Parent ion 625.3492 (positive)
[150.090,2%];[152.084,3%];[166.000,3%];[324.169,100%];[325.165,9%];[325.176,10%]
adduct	[2M+Na]+
formula	C17H23N3O2
fragments	324.169 C17H23N3NaO2+
groups	amide, benzene ring, pyrazole
smiles	Cn1cc(C(=O)NCCOc2ccc(C(C)(C)C)cc2)cn1
instrument	Bruker timsTOF Pro 2
collision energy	60 eV
ccs	254.9
